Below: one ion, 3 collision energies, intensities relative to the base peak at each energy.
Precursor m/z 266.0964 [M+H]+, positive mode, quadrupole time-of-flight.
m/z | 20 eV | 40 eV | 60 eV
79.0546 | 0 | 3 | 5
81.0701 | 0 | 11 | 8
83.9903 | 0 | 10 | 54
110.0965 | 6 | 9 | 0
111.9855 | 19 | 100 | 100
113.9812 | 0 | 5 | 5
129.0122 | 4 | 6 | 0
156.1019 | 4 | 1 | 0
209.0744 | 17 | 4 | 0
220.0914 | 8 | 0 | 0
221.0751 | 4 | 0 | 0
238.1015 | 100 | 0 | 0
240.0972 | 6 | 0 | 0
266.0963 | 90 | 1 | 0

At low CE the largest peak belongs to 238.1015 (C11H16N3OS+); by high CE, 111.9855 (C4H2NOS+) is largest.
{"fragments": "238.1015 C11H16N3OS+; 209.0744 C10H13N2OS+; 111.9855 C4H2NOS+; 83.9903 C3H2NS+; 81.0701 C6H9+", "formula": "C12H15N3O2S", "smiles": "O=C1CN(C(=O)c2cscn2)C2CCCCC2N1"}
